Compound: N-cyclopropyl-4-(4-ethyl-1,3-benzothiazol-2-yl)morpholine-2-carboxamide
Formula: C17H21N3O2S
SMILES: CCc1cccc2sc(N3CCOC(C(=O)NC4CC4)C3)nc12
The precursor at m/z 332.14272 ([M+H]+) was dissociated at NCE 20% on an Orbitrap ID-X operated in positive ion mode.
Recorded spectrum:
- 332.14290  100 [C17H22N3O2S+]
- 247.09010  13 [C13H15N2OS+]
